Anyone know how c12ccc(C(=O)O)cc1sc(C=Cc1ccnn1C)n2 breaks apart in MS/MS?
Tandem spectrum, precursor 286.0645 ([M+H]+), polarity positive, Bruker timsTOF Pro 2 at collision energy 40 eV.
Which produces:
#1 {286.0654, 33}
#2 {270.0341, 27}
#3 {257.0389, 56}
#4 {245.0387, 54}
#5 {243.0350, 27}
#6 {230.0276, 60}
#7 {218.0276, 100}
#8 {217.0198, 48}
#9 {204.0129, 33}
#10 {174.0379, 36}
#11 {173.0299, 35}
#12 {109.0110, 32}
Ion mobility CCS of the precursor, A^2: 175.1
